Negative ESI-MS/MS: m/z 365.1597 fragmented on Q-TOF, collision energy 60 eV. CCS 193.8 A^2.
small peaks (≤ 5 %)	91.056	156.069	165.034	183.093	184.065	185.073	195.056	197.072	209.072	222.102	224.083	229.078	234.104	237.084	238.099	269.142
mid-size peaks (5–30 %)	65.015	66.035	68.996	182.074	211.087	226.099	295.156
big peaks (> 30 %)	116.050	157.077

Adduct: [M-H]-
Formula: C18H21F3N4O
Smiles: c1cccc(Cc2cc(C(=O)N3CCN(C(C)C(F)(F)F)CC3)[nH]n2)c1
